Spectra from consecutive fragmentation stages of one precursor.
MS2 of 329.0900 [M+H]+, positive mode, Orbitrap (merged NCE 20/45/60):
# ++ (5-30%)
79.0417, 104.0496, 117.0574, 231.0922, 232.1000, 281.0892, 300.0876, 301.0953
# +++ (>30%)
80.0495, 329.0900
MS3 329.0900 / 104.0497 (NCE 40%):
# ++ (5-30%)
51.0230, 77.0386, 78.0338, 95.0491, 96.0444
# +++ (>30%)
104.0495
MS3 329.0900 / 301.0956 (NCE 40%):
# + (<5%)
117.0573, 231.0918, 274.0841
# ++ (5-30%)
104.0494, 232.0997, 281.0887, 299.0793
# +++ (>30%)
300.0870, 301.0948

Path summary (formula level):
C18H12F3N2O+, minus C11H6F3NO gives C7H6N+
C18H12F3N2O+, minus CO gives C17H12F3N2+
Q: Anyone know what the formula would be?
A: C18H11F3N2O
Q: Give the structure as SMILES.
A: c12cc(C(F)(F)F)ccc1ccc(C=CC(=O)c1ccncc1)n2
